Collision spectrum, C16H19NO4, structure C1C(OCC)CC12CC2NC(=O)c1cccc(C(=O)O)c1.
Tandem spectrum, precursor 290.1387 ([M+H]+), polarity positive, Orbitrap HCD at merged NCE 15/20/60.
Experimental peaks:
Small (0-5%):
111.0437; 96.0807 [C6H10N+]; 95.0488 [C6H7O+]; 93.0331 [C6H5O+]; 43.0177 [C2H3O+]
Medium (5-30%):
290.1389 [C16H20NO4+]; 244.0969 [C14H14NO3+]; 166.0500 [C8H8NO3+]; 139.0387; 125.0961 [C8H13O+]; 97.0647 [C6H9O+]; 79.0540 [C6H7+]
Large (30-100%):
149.0233 [C8H5O3+]; 121.0280 [C7H5O2+]; 65.0383 [C5H5+]
